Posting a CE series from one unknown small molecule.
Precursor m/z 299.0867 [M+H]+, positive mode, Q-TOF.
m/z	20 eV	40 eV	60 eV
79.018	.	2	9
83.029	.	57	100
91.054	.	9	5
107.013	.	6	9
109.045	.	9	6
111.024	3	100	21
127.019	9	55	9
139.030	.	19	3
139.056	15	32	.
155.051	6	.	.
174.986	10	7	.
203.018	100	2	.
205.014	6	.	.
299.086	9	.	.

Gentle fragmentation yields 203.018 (C8H8FO3S+) as the main ion, while stronger fragmentation makes 83.029 (C5H4F+) the main ion.
Fragment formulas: 203.018 C8H8FO3S+, 174.986 C6H4FO3S+, 139.056 C8H8FO+, 111.024 C6H4FO+, 83.029 C5H4F+. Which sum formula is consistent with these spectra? C13H15FN2O3S. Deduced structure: CCOc1cc(S(=O)(=O)n2nc(C)cc2C)ccc1F.
